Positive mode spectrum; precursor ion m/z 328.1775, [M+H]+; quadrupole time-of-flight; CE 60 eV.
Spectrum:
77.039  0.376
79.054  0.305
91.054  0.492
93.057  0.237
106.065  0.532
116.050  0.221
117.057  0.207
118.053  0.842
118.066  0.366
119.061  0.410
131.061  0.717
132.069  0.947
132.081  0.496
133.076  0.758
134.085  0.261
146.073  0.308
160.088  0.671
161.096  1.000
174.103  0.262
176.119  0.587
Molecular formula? C17H21N5O2
Canonical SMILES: CN(C)c1ccc(C2CCCN2C(=O)c2ocnc2C2CC2)nn1
